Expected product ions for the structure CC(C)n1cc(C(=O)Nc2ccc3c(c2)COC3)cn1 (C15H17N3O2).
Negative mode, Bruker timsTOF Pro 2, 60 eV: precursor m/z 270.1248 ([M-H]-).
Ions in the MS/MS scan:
199.050 5 C11H7N2O2-
129.060 7 C9H7N-
109.076 18 C6H9N2-
106.066 39 C7H8N-
104.051 100 C7H6N-
102.036 3 C7H4N-
67.030 51 C3H3N2-
CCS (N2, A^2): 174.5
